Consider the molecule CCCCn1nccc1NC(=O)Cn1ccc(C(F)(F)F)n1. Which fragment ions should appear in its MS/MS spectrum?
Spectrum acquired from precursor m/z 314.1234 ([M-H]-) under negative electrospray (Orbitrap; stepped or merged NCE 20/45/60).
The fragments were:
# high
129.0267, 314.1233
# mid
68.9954, 135.0173, 175.0120
# low
82.0096, 82.0407, 89.0143, 109.0205, 149.0326
